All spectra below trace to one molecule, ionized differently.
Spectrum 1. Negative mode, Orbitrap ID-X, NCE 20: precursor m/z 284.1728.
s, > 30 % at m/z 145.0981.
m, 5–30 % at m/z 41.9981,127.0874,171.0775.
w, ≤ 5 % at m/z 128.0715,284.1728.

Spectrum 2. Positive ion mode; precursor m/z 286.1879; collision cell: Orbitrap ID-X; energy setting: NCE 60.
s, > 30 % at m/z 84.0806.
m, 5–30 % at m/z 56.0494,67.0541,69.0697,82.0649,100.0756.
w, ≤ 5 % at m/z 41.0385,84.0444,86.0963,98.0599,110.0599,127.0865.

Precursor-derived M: 285.1801 from 284.1728 as [M-H]-; 285.1806 from 286.1879 as [M+H]+.
Which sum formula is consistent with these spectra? C12H23N5O3
Fragmentation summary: from the [M+H]+ precursor, 100.0756 C5H10NO+, 84.0806 C5H10N+, 69.0697 C5H9+, 67.0541 C5H7+, 56.0494 C3H6N+
Top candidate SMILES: CC1(CCCNC(=O)NCCCCC(N)C(=O)O)N=N1
Proper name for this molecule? DiZPK
